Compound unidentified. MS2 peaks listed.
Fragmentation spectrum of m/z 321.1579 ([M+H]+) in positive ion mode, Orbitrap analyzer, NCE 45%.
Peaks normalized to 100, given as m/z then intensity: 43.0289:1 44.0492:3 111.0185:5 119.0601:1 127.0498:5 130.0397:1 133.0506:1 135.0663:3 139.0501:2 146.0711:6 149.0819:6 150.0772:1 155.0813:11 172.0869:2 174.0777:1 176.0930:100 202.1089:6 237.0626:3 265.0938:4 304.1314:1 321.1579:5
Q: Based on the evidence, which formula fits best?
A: C16H16N8
Q: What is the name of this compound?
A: 3-[4-(9-methyl-9H-purin-6-yl)piperazin-1-yl]pyridine-4-carbonitrile
Q: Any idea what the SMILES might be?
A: n1cnc2c(ncn2C)c1N1CCN(c2cnccc2C#N)CC1
